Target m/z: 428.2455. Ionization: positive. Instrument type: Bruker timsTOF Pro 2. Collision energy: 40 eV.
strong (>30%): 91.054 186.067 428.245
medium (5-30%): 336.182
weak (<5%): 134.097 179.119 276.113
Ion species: [M+H]+. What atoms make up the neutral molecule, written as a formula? C26H29N5O. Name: 4-benzyl-8-[4-(5-methyl-4H-1,2,4-triazol-3-yl)benzoyl]-4,8-diazatricyclo[5.2.2.0,2,6]undecane. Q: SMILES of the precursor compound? c1cccc(CN2CC3C4CCC(C3C2)N(C(=O)c2ccc(-c3nnc(C)[nH]3)cc2)C4)c1.
